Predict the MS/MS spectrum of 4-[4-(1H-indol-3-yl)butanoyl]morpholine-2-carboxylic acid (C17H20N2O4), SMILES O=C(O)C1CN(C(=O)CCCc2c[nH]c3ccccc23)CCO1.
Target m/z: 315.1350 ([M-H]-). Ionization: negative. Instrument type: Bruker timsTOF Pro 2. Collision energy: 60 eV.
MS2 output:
High (above 30% of base peak):
130.0524	116.0502	142.0654
Mid (5-30%):
156.0839	129.0574	168.0827	129.0596	141.0441
Collision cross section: 169.4
